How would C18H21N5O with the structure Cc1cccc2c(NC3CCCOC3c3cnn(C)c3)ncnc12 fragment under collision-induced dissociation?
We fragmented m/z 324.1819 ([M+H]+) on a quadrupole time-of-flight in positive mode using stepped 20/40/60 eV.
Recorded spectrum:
324.1829 (511), 242.1294 (27), 239.1297 (47), 165.1029 (610), 160.0876 (999), 143.0613 (118), 137.0715 (128), 123.0558 (28), 121.0767 (25), 116.0500 (54), 109.0765 (80), 109.0401 (28), 95.0608 (492), 83.0607 (37)
CCS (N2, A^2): 178.1
